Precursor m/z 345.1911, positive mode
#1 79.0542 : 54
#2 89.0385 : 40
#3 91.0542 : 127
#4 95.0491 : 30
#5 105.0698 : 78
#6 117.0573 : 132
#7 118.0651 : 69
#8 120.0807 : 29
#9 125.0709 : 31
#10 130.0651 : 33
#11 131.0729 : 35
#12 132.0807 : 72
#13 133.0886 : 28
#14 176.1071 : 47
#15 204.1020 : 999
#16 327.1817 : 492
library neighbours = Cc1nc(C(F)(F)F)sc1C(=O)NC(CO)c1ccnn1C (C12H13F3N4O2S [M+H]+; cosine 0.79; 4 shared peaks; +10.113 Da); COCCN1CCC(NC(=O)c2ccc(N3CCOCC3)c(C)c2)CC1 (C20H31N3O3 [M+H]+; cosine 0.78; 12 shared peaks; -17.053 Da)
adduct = [M+H]+
candidate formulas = C13H25ClN8O (-0.5 ppm), C17H28O7 (+0.9 ppm), C11H21FN10O2 (+1.5 ppm), C18H32O2S2 (-1.6 ppm), C18H24N4O3 (-3.0 ppm); 24 CHNOPSFCl formulas within 5 ppm
formula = C18H24N4O3
rdbe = 9
smiles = Cc1cc(C(=O)NCC(O)c2ccnn2C)ccc1N1CCOCC1
instrument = Orbitrap ID-X, MSn scans merged into one pseudo-MS2
collision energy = NCE 15/20/40/60 merged
